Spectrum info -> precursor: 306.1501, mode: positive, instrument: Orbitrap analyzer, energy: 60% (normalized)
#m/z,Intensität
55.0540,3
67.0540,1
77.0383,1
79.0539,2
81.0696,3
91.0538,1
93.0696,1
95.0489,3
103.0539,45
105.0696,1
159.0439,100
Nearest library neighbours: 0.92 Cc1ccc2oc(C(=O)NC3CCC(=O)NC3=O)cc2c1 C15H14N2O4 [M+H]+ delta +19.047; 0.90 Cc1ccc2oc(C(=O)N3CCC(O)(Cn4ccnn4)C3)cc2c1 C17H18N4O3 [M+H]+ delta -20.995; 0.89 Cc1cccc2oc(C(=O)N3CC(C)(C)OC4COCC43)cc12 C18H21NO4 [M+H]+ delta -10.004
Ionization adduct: [M+H]+
Monoisotopic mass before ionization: 305.1427
Provide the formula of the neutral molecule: C17H20FNO3
Any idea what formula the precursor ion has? C17H21FNO3+
Which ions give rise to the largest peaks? 159.0439 C10H7O2+; 103.0539 C8H7+; 55.0540 C4H7+
Rings/DBs: 8
Report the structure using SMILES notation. Cc1cccc2oc(C(=O)NCC3(CF)CCOCC3)cc12
